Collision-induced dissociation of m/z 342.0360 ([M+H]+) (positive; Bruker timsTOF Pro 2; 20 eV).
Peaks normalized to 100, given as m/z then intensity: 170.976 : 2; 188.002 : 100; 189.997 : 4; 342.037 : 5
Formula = C13H9F2N3O4S
Smiles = Cc1oc(-c2nc(-c3ccc(F)c(F)c3)no2)cc1S(N)(=O)=O
